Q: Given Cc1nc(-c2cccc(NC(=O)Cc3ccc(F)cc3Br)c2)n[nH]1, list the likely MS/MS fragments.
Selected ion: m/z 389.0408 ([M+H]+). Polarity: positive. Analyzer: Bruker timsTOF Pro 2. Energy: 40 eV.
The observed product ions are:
389.0420:55[C17H15BrFN4O+] 186.9558:54[C7H5BrF+] 176.0956:10 175.0985:100 174.0909:13 147.0802:3 134.0729:5 119.0613:3
Ion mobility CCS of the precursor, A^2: 189.1
